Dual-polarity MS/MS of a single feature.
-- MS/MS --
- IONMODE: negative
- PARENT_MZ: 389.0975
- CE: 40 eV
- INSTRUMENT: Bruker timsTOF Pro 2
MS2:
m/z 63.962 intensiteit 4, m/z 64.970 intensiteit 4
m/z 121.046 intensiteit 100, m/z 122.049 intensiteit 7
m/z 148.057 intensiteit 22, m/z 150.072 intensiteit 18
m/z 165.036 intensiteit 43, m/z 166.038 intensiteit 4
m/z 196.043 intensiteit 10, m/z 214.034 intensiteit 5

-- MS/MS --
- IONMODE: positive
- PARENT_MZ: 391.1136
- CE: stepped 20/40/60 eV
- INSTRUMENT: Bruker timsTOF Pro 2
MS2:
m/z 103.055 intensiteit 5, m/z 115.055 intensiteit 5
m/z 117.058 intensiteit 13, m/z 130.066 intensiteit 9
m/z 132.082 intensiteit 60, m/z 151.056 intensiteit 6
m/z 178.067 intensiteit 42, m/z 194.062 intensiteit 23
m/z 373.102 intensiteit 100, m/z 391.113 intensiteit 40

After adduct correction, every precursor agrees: 390.1048 from 389.0975 as [M-H]-, 390.1063 from 391.1136 as [M+H]+.
Question: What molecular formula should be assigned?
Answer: C19H19FN2O4S
Question: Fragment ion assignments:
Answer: from the [M+H]+ precursor, 373.102 C19H18FN2O3S+; 194.062 C10H9FNO2+; 178.067 C10H9FNO+; 151.056 C9H8FO+; 115.055 C9H7+
Question: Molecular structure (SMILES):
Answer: O=C(O)c1cc(F)cc2c1CN(S(=O)(=O)N1CCc3ccccc3C1)CC2
